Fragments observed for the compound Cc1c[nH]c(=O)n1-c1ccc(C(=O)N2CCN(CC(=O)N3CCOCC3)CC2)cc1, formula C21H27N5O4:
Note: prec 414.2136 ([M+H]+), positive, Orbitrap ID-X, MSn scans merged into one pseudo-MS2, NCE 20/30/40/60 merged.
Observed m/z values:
77.038:5
91.054:8
95.049:5
103.054:6
104.049:4
117.057:6
118.065:9
130.040:4
130.065:11
131.073:4
132.044:4
145.076:19
173.071:34
201.066:100
299.150:13
414.213:9
